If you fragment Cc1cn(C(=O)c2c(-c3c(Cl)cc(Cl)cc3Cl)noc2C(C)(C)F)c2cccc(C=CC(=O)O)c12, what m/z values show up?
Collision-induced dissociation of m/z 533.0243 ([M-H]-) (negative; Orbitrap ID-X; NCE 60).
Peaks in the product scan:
[109.029,8]; [156.081,100] (C11H10N-); [389.996,12]
